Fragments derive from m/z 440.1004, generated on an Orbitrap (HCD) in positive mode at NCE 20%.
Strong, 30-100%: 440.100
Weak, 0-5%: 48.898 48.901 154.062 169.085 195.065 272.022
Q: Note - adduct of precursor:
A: [M+H]+
Q: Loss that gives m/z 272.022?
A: C9H12O3
Q: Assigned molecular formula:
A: C22H18ClN3O5
Q: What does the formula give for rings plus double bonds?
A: 15
Q: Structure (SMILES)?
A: c1c(C(=O)Nc2ccc(Cl)c(-c3nc4ncccc4o3)c2)cc(OC)c(OC)c1OC
